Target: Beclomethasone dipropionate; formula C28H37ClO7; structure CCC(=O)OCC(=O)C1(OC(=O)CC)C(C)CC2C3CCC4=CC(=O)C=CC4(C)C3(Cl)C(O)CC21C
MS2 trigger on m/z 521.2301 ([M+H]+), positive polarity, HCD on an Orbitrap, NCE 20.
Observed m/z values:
BEGIN PEAKS
57.033, 100
115.039, 86
135.080, 17
147.080, 22
263.142, 18
277.159, 23
279.175, 55
291.174, 35
301.159, 53
319.169, 60
337.135, 18
337.180, 26
END PEAKS
